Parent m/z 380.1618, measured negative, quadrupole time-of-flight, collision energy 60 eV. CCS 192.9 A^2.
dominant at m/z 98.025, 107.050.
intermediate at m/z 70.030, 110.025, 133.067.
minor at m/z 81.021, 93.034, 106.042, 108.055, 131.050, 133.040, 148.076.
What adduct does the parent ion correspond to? [M-H]-. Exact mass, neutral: 381.1689. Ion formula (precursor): C21H22N3O4-. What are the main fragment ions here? 133.067 C9H9O-, 110.025 C5H4NO2-, 107.050 C7H7O-, 98.025 C4H4NO2-, 70.030 C3H4NO-. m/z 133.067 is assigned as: C9H9O-. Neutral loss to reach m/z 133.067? C12H13N3O3. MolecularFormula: C21H23N3O4. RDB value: 12. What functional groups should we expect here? amide; lactam; alcohol; benzene ring; pyridine. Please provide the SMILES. c1ccc2c(c1)CC(CO)(NC(=O)C1CC(=O)N(Cc3ccccn3)C1)CO2.
